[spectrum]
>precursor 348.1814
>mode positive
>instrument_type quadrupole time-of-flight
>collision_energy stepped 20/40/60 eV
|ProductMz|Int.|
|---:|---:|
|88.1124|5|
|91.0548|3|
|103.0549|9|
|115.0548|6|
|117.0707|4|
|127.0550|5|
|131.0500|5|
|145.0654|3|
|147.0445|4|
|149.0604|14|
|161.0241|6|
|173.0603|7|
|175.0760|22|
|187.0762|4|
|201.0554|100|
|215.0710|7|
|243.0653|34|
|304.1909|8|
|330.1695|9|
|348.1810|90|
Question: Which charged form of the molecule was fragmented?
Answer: [M+H]+
Question: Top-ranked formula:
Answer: C19H25NO5
Question: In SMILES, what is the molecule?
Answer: CC(C)(C)CN1C(=O)CCC(C(=O)O)C1c1cccc2c1OCCO2
